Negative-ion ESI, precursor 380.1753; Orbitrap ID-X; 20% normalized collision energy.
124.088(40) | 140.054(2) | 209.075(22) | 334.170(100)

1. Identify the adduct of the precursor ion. [M+HCOO]-
2. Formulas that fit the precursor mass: C13H23F2N5O3 (+0.6 ppm), C14H27FN3O3P (-0.9 ppm), C16H25N5OS (-2.6 ppm), C17H31Cl2NO (-3.5 ppm); 13 CHNOPSFCl formulas within 5 ppm
3. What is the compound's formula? C16H25N5OS
4. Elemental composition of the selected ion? C17H26N5O3S-
5. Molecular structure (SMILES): CCc1cc(NC(=O)NC(C)c2nc(C(C)(C)C)cs2)n(C)n1
